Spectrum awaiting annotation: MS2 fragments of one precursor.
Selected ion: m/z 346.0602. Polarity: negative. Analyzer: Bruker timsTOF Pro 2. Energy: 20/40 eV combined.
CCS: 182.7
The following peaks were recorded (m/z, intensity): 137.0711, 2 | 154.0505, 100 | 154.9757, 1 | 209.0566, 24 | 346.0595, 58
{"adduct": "[M-H]-", "formula": "C16H14ClN3O4", "groups": "imide; carbamate; benzene ring; aryl chloride", "smiles": "c1cc(Cl)ccc1-c1noc(CN2C(=O)OC3(CCCC3)C2=O)n1"}
